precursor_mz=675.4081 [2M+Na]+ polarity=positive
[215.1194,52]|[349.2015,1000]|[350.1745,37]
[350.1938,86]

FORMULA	C19H26N4O
FRAGMENTS	215.1194 C13H15N2O+
SMILES	CC(C)NC(=O)C(c1ccccc1)N1CCCC1Cn1cccn1
INSTRUMENT	Bruker timsTOF Pro 2
COLLISION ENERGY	40 eV
CCS	257.8
